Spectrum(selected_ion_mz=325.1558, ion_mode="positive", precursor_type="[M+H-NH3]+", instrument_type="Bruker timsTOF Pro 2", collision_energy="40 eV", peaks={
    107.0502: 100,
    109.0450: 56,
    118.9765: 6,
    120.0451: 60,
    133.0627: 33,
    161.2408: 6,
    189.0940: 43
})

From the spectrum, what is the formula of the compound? C19H23N3O3
Structure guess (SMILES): CCOc1ccc(CC(CNC(=O)Nc2ccccc2)C(N)=O)cc1
